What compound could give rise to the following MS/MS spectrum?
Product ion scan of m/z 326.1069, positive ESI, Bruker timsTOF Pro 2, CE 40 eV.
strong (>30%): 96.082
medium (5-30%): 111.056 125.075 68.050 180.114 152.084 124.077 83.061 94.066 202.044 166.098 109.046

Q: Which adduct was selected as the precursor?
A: [M+H]+
Q: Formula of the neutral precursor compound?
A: C15H17ClFN3O2
Q: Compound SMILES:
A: O(CCN1CCC(c2nc(C)no2)C1)c1ccc(F)cc1Cl
